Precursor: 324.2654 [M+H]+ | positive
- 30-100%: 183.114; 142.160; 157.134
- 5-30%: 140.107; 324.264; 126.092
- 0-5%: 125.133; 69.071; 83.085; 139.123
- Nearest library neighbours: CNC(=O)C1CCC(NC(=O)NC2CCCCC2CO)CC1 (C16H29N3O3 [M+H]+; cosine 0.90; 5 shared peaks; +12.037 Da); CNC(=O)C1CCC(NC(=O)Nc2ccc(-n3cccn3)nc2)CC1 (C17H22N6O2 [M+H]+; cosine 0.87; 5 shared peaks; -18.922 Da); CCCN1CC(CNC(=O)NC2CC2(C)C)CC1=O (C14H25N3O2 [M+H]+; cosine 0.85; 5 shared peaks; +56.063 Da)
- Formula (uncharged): C18H33N3O2
- Assigned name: 4-({[(2-ethylcyclohexyl)methyl]carbamoyl}amino)-N-methylcyclohexane-1-carboxamide
- 2D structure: CCC1CCCCC1CNC(=O)NC1CCC(C(=O)NC)CC1
- Instrument: Bruker timsTOF Pro 2
- Collision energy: 20 eV
- Collision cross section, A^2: 188.4
